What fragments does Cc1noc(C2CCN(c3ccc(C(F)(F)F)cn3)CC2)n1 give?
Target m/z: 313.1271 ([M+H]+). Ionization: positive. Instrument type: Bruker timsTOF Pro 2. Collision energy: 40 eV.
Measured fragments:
293.1216 5 C14H15F2N4O+
239.0798 7
229.0958 20 C11H12F3N2+
227.0803 25 C11H10F3N2+
225.0644 4
213.0647 4 C10H8F3N2+
201.0642 38 C9H8F3N2+
199.0504 4 C9H6F3N2+
175.0489 100 C7H6F3N2+
163.0487 5 C6H6F3N2+
146.0223 10 C6H3F3N+
Collision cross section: 169.4
